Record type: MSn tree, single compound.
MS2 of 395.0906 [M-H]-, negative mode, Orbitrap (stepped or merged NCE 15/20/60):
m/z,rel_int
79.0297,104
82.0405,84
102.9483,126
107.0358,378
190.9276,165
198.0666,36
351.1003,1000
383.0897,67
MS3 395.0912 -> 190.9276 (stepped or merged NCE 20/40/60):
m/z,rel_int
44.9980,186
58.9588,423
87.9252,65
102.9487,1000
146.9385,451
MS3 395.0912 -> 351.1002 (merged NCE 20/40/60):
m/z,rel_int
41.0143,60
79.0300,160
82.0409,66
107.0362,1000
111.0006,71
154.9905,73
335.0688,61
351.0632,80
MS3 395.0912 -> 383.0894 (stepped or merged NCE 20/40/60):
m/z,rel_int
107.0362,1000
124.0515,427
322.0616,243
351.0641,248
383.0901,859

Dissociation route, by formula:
C20H16ClN4O3- -(CO2)-> C19H16ClN4O-
C20H16ClN4O3- -(C)-> C19H16ClN4O3-
- Provide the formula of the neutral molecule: C20H17ClN4O3
- Putative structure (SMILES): COc1ccc2c(c1)C(c1ccc(Cl)cc1)=NC(CC(=O)O)c1nnc(C)n1-2
- What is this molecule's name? I-BET762 carboxylic acid
